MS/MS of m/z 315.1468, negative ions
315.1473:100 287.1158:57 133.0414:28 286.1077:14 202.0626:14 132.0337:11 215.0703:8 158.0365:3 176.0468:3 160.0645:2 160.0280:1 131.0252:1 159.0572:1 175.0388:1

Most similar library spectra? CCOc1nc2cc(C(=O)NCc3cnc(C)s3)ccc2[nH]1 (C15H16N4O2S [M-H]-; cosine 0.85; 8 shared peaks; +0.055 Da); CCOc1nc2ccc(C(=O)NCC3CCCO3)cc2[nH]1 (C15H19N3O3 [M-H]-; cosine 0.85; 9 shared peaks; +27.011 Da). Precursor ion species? [M-H]-. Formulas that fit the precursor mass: C10H26Cl2N6O (-1.4 ppm), C15H28Cl2F2 (+1.5 ppm), C16H20N4O3 (+1.7 ppm), C14H17FN8 (-6.2 ppm), C10H25ClN4O5 (+8.6 ppm); 36 CHNOPSFCl formulas within 10 ppm. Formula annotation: C16H20N4O3. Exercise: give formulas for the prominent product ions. 287.1158 C14H15N4O3-, 286.1077 C14H14N4O3-, 202.0626 C10H8N3O2-, 176.0468 C8H6N3O2-, 158.0365 C8H4N3O-, 133.0414 C7H5N2O-, 132.0337 C7H4N2O-. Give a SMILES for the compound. CCOc1nc2cc(C(=O)NC3CCC(=O)NC3C)ccc2[nH]1. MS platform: Bruker timsTOF Pro 2. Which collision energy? stepped 20/40/60 eV. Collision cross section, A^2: 185.3.
